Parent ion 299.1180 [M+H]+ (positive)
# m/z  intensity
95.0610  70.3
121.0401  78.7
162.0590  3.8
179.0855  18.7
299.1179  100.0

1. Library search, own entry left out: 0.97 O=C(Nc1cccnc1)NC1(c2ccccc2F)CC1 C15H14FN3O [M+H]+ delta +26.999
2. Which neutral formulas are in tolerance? C10H12F2N8O (+1.7 ppm), C12H18N4O3S (+2.6 ppm), C17H15FN2O2 (-3.5 ppm), C7H19ClN8OS (+5.4 ppm); 37 CHNOPSFCl formulas within 10 ppm
3. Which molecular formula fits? C12H18N4O3S
4. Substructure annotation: sulfonamide; urea; pyridine; piperidine
5. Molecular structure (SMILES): CS(=O)(=O)N1CCC(NC(=O)Nc2ccncc2)CC1
6. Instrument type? Bruker timsTOF Pro 2
7. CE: 20 eV
8. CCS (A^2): 168.3
